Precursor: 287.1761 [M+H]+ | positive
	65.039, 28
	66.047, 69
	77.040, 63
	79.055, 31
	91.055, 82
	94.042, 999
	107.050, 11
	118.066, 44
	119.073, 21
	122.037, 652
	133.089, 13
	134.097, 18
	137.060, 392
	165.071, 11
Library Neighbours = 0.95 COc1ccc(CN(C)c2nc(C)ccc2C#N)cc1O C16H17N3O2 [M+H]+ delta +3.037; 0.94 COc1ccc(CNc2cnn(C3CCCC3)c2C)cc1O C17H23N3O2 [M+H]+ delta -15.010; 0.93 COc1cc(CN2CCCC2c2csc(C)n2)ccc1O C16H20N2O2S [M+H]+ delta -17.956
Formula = C17H22N2O2
Precursor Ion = C17H23N2O2+
Fragments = 137.060 C8H9O2+, 122.037 C7H6O2+, 118.066 C8H8N+, 94.042 C6H6O+, 91.055 C7H7+, 79.055 C6H7+, 77.040 C6H5+, 66.047 C5H6+
Rdbe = 8
Smiles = COc1ccc(CNCc2cccc(N(C)C)c2)cc1O
Instrument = Bruker timsTOF Pro 2
Collision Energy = 60 eV
Ccs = 176.8
